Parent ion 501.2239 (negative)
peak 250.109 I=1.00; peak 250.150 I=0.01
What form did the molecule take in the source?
[2M-H]-
Molecular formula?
C13H17NO4
Annotated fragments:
250.109 C13H16NO4-
Instrument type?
Bruker timsTOF Pro 2
Energy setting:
20 eV
Collision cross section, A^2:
223.2
